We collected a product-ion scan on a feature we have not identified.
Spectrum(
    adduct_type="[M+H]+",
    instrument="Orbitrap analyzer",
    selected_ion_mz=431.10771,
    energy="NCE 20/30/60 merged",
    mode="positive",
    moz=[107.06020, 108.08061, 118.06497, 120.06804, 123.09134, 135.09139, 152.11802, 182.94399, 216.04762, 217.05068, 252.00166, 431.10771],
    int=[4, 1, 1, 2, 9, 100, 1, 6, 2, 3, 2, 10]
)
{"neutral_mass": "430.1004", "formula": "C20H23BrN4O2", "smiles": "n12c(CNC(=O)C3CCCN3C(=O)c3ccc(Br)cc3)cnc1CCCC2"}
